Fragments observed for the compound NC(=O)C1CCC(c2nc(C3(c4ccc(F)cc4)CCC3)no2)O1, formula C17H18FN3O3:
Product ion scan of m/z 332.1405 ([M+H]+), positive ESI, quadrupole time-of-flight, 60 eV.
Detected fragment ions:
> 30 %: [101.039 [C8H5+]; 109.045 [C7H6F+]; 121.045 [C8H6F+]]
5–30 %: [75.024; 83.030; 86.062 [C4H8NO+]; 95.030 [C6H4F+]; 127.055; 128.061; 129.045 [C8H5N2+]; 133.045 [C9H6F+]; 134.054; 146.052; 147.061 [C10H8F+]; 163.069 [C9H8FN2+]]
≤ 5 %: [129.070 [C10H9+]; 146.040; 174.072]
